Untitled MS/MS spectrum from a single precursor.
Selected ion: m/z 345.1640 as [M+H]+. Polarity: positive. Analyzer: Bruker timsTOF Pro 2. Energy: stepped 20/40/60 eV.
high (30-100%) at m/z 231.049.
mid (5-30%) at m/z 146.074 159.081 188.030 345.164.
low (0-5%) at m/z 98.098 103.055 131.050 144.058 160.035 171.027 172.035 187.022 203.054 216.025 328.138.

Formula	C19H24N2O2S
Smiles	COc1ccc(-c2cc(C(=O)N3CCC(N)CC3C)sc2C)cc1
